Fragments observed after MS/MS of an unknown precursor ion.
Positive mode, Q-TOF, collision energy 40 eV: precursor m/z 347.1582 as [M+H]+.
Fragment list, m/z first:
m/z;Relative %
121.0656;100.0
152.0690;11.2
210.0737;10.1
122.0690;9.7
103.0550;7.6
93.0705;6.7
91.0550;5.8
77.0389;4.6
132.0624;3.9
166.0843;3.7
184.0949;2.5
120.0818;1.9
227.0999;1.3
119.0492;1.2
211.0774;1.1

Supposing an [M+H]+ ion, M works out to 347.1582 - 1.0073 = 346.1509 Da.
Mass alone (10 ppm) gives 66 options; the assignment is C16H21F3N2O3, error +1.4 ppm, RDBE 6.
Explained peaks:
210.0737 C8H11F3NO2+, loss of C8H11NO
166.0843 C7H11F3N+, loss of C9H11NO3
152.0690 C6H9F3N+, loss of C10H13NO3
132.0624 C6H8F2N+, loss of C10H14FNO3
103.0550 C5H8FO+, loss of C11H14F2N2O2
77.0389 C6H5+, loss of C10H17F3N2O3
Cleaved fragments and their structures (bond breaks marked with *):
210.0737 *C(=O)N1CCC(OC)(C(F)(F)F)CC1
152.0690 *N1CCC(*)(C(F)(F)F)CC1
Output: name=4-methoxy-N-(4,5,6,7-tetrahydro-1-benzofuran-4-yl)-4-(trifluoromethyl)piperidine-1-carboxamide; formula=C16H21F3N2O3; smiles=COC1(C(F)(F)F)CCN(C(=O)NC2CCCc3occc32)CC1
